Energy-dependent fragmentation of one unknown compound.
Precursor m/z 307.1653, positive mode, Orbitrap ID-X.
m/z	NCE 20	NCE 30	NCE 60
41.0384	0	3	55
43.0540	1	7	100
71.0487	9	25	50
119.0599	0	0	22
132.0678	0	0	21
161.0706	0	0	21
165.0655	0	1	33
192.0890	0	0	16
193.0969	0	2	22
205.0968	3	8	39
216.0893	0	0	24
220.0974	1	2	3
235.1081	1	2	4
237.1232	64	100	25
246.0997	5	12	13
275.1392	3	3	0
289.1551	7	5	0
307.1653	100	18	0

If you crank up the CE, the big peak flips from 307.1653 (C16H23N2O4+) to 43.0540 (C3H7+).
- Name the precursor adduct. [M+H]+
- Key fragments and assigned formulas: 246.0997 C13H14N2O3+, 237.1232 C12H17N2O3+, 216.0893 C12H12N2O2+, 205.0968 C11H13N2O2+, 193.0969 C10H13N2O2+, 192.0890 C10H12N2O2+, 165.0655 C8H9N2O2+, 161.0706 C9H9N2O+
- Top-ranked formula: C16H22N2O4
- In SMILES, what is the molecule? C(=O)(CCC)Nc1cc(C(=O)OC)ccc1N1CCOCC1
